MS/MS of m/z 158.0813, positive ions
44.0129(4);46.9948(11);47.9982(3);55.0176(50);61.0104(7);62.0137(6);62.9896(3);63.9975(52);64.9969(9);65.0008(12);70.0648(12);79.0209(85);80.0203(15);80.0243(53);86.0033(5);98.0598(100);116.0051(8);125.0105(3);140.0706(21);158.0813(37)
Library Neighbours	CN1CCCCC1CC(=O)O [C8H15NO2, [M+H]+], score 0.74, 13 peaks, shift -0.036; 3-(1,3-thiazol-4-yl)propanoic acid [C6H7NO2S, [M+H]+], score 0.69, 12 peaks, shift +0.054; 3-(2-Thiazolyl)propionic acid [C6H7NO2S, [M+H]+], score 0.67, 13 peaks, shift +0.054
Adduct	[M+H]+
Neutral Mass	157.0739
Formula	C7H11NO3
Fragments	140.0706 C7H10NO2+, 98.0598 C5H8NO+, 70.0648 C4H8N+, 55.0176 C3H3O+, 44.0129 CH2NO+
Neutral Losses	H2O (water) to 140.0706, C2H4O2 (acetic acid) to 98.0598
Rdbe	3
Smiles	O=C(O)CC1CCCC(=O)N1
Name	2-(6-oxopiperidin-2-yl)acetic acid
Instrument	Orbitrap ID-X
Collision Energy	stepped or merged NCE 20/30/60
